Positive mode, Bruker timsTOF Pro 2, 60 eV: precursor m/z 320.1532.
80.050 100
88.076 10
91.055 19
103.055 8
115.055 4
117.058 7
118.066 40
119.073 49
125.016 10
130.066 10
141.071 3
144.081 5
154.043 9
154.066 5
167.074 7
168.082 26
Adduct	[M+H]+
Neutral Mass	319.1451
Candidate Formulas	C9H24Cl2FN7 (+1.6 ppm), C17H22ClN3O (+2.5 ppm), C16H22N3O2P (+3.0 ppm), C12H19F6N3 (-7.5 ppm), C13H26N3O2PS (-7.6 ppm); 33 CHNOPSFCl formulas within 10 ppm
Formula	C17H22ClN3O
Precursor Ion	C17H23ClN3O+
Fragments	168.082 C12H10N+; 119.073 C8H9N+; 118.066 C8H8N+; 91.055 C7H7+; 80.050 C5H6N+
Smiles	Clc1ccccc1C(CNCc1cc[nH]c1)N1CCOCC1
